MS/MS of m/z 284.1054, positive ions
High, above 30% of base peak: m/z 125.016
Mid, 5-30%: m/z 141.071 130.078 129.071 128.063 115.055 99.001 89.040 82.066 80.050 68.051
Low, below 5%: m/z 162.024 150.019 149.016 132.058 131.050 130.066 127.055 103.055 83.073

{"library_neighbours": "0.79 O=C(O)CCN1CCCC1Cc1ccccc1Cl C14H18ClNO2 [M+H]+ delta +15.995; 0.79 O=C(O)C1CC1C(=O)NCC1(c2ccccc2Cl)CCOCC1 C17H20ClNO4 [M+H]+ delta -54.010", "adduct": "[M+H]+", "candidate_formulas": "C14H18ClNO3 (+2.1 ppm), C12H14FN3O4 (+4.6 ppm), C9H19Cl2N5O (+5.1 ppm), C9H18FN3O4S (-7.4 ppm), C10H22NO4PS (-9.2 ppm); 30 CHNOPSFCl formulas within 10 ppm", "formula": "C14H18ClNO3", "precursor_ion": "C14H19ClNO3+", "fragments": "141.071 C11H9+, 129.071 C10H9+, 125.016 C7H6Cl+, 115.055 C9H7+, 82.066 C5H8N+", "diagnostic_ions": "125.016 = chlorobenzyl", "smiles": "C(=O)(COC)N1CCC(O)(Cc2cccc(Cl)c2)C1", "instrument": "Bruker timsTOF Pro 2", "collision_energy": "60 eV", "ccs": "165.3"}
